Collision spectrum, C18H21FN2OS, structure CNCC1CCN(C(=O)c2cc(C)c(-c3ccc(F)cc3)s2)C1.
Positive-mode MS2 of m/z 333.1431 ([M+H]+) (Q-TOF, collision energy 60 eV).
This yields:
ProductMz  Height (%)
127.0552  8
145.0458  2
146.0537  15
147.0614  100
191.0336  3
219.0283  23
CCS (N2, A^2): 184.8
